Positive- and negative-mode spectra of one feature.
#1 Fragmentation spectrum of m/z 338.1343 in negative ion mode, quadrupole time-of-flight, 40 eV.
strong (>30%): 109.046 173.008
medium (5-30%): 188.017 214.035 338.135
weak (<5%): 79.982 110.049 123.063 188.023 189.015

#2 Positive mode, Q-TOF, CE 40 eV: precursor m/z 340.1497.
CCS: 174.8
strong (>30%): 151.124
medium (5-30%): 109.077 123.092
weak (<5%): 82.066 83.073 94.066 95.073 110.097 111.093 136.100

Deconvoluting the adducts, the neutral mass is 339.1416 from 338.1343 as [M-H]-; 339.1424 from 340.1497 as [M+H]+.
{"formula": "C16H22FN3O2S", "fragments": "from the [M-H]- precursor, 214.035 C9H9FNO2S-, 173.008 C7H6FO2S-, 109.046 C7H6F-", "smiles": "O=S(=O)(NC(C)Cc1c(C)nn(C)c1C)c1cc(F)ccc1C", "name": "5-fluoro-2-methyl-N-[1-(1,3,5-trimethyl-1H-pyrazol-4-yl)propan-2-yl]benzene-1-sulfonamide"}
